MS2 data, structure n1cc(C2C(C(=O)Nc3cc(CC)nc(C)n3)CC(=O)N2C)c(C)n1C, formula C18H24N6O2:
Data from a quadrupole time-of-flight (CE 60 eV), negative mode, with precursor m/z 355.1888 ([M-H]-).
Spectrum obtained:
95.0615 16
121.0645 25
136.0882 100
